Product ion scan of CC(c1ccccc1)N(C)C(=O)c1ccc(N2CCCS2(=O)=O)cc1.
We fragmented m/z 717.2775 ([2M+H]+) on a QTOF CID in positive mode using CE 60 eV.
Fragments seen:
+ [≤ 5 %]: [198.058 [C9H12NO2S+]]
++ [5–30 %]: [106.069 224.038 [C10H10NO3S+]]
+++ [> 30 %]: [105.071 [C8H9+] 255.080]
CCS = 262.6
